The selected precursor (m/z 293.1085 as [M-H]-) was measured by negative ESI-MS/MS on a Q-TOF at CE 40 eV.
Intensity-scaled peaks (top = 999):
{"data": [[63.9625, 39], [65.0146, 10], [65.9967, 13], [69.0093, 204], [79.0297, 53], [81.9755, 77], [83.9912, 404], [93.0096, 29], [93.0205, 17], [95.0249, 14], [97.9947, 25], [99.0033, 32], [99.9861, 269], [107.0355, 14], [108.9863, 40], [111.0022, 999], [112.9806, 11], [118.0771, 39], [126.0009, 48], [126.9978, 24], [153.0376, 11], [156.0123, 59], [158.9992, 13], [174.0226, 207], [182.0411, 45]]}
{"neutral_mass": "294.1150", "precursor_ion": "C13H17N4O2S-", "fragments": "118.0771 C9H10-; 63.9625 O2S-", "formula": "C13H18N4O2S", "rdbe": "7", "groups": "sulfone; benzene ring", "smiles": "Cc1ccc(CS(=O)(=O)C(C)c2nnnn2C)cc1C", "name": "5-{1-[(3,4-dimethylphenyl)methanesulfonyl]ethyl}-1-methyl-1H-1,2,3,4-tetrazole"}
